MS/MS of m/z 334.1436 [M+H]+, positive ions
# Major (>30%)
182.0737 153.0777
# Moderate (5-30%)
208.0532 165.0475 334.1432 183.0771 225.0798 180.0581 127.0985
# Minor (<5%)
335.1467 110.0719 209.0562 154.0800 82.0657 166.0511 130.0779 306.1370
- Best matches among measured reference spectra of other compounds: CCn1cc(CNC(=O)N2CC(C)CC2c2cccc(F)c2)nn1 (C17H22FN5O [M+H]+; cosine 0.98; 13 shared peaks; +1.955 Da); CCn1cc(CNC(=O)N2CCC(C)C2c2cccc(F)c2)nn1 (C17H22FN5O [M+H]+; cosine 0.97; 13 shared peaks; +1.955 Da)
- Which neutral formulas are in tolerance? C8H22Cl2FN9 (+1.2 ppm), C16H20ClN5O (+2.1 ppm), C11H20ClF4N5 (+6.0 ppm), C15H24ClNO5 (+6.1 ppm); 53 CHNOPSFCl formulas within 10 ppm
- Write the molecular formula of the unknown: C16H20ClN5O
- Write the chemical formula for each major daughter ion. 225.0798 C11H14ClN2O+, 208.0532 C11H11ClNO+, 182.0737 C10H13ClN+, 180.0581 C10H11ClN+, 165.0475 C10H10Cl+, 153.0777 C6H9N4O+, 127.0985 C5H11N4+
- Which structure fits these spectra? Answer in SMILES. Clc1ccccc1C1CCCN1C(=O)NCc1cn(CC)nn1
- MS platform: Bruker timsTOF Pro 2
- CE: 20 eV
- Collision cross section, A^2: 177.3
